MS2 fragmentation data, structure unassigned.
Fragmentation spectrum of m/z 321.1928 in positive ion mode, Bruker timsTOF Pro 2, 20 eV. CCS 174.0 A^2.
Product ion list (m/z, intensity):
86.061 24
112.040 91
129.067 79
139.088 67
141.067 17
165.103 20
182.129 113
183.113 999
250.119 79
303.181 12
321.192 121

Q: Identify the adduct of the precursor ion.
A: [M+H]+
Q: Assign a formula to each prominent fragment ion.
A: 250.119 C12H16N3O3+, 183.113 C9H15N2O2+, 182.129 C9H16N3O+, 129.067 C5H9N2O2+, 112.040 C5H6NO2+
Q: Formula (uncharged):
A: C16H24N4O3
Q: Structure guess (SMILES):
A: Cc1n[nH]c(C)c1C1COCCN1C(=O)CC(=O)NCC1CC1
